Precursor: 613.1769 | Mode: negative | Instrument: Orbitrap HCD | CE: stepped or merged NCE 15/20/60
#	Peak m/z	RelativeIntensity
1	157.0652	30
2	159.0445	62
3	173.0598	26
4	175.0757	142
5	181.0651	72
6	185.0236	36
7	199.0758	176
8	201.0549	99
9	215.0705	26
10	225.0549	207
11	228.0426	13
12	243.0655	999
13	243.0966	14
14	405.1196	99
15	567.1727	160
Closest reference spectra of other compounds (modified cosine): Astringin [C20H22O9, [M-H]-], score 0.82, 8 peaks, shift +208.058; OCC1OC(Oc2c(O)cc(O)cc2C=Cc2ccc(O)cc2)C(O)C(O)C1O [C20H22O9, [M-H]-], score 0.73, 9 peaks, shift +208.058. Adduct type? [M+HCOO]-. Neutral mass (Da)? 568.1792. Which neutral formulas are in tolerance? C32H34Cl2O5 (+0.6 ppm), C26H32O14 (-0.9 ppm), C21H41ClO11S2 (+1.4 ppm); 344 CHNOPSFCl formulas within 5 ppm. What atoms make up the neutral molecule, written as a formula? C26H32O14. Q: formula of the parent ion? C27H33O16-. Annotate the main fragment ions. 243.0655 C14H11O4-; 225.0549 C14H9O3-; 201.0549 C12H9O3-; 199.0758 C13H11O2-; 181.0651 C13H9O-. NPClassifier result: Shikimates and Phenylpropanoids > Stilbenoids. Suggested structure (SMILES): OCC1OC(Oc2cc(O)cc(C=Cc3ccc(OC4OC(CO)C(O)C(O)C4O)cc3O)c2)C(O)C(O)C1O. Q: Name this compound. Mulberroside A. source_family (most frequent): Moraceae.
